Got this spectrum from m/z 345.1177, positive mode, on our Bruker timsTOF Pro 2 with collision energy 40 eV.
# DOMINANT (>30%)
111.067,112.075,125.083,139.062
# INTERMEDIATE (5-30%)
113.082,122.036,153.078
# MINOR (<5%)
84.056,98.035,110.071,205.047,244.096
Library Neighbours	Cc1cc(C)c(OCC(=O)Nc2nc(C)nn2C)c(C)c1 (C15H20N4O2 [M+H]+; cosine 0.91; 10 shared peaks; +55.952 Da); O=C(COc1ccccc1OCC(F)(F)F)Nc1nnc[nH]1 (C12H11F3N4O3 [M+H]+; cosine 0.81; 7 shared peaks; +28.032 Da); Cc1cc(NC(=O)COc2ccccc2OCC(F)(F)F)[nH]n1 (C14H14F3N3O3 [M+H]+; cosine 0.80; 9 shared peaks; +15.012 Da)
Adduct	[M+H]+
Neutral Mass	344.1096
Formula	C14H15F3N4O3
Fragments	139.062 C5H7N4O+; 125.083 C5H9N4+; 111.067 C4H7N4+
Smiles	Cc1nc(NC(=O)COc2ccccc2OCC(F)(F)F)n(C)n1
